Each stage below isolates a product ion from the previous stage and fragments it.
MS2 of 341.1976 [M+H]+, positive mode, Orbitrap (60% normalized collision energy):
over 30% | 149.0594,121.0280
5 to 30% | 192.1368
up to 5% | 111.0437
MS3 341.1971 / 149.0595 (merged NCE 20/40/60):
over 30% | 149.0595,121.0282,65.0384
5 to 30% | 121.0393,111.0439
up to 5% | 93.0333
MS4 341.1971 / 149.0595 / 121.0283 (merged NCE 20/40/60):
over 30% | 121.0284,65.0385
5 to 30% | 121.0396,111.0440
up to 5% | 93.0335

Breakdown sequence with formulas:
C19H25N4O2+, minus C10H16N4 gives C9H9O2+, minus C2H4 gives C7H5O2+
Q: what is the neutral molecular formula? C19H24N4O2. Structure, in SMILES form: CCOc1ccc(C(=O)NCc2ccnc(N3CCCCC3)n2)cc1.
